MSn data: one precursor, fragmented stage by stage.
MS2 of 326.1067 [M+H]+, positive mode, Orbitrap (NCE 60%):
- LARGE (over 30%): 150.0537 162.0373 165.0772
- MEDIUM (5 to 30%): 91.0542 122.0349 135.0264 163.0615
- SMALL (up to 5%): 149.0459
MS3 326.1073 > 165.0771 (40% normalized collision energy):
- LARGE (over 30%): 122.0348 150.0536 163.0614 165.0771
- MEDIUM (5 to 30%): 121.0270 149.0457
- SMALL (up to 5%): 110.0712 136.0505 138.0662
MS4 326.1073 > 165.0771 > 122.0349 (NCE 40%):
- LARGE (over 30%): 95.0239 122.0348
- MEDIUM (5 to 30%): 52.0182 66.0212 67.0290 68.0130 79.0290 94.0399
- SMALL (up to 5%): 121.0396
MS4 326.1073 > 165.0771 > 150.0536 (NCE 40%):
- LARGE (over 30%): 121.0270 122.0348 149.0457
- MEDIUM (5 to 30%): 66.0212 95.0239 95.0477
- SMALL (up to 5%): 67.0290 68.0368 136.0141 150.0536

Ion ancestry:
C16H16N5OS+ -(C9H7NS)-> C7H9N4O+ -(C2H5N)-> C5H4N3O+
C16H16N5OS+ -(C9H7NS)-> C7H9N4O+ -(CH3)-> C6H6N4O+
Formula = C16H15N5OS
Smiles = CN(C)c1ncc(NC(=O)c2nc(-c3ccccc3)cs2)cn1
